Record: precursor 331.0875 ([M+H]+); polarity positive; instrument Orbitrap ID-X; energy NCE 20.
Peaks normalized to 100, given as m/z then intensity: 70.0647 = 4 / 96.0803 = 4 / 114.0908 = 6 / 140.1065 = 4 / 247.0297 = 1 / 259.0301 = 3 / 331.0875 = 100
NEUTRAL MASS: 330.0805
CANDIDATE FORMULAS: C10H9F3N8O2 (+0.5 ppm), C14H19ClN2O3S (-0.8 ppm), C10H18O12 (+1.2 ppm), C15H12ClFN6 (+1.9 ppm), C15H14N4O3S (+4.7 ppm); 41 CHNOPSFCl formulas within 5 ppm
FORMULA: C14H19ClN2O3S
FRAGMENTS: 140.1065 C8H14NO+, 114.0908 C6H12NO+, 70.0647 C4H8N+
SMILES: O=S(=O)(NC1CN(C2CCOCC2)C1)c1ccccc1Cl
